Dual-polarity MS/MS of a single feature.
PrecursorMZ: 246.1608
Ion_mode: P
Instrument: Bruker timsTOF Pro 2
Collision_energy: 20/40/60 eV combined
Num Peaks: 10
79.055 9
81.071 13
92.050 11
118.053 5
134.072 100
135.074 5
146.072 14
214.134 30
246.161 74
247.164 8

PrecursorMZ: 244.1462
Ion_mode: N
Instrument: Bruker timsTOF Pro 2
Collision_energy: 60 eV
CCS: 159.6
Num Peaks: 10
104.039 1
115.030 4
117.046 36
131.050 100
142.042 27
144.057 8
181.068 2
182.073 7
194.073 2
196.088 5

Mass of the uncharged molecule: 245.1535 from 246.1608 as [M+H]+, 245.1535 from 244.1462 as [M-H]-.
Determine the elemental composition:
C14H19N3O
Which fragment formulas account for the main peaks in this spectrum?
from the [M+H]+ precursor, 214.134 C13H16N3+, 146.072 C8H8N3+, 134.072 C7H8N3+, 92.050 C6H6N+, 81.071 C6H9+
Candidate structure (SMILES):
COCCC1(CNc2nc3ccccc3[nH]2)CC1
What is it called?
N-{[1-(2-methoxyethyl)cyclopropyl]methyl}-1H-1,3-benzodiazol-2-amine
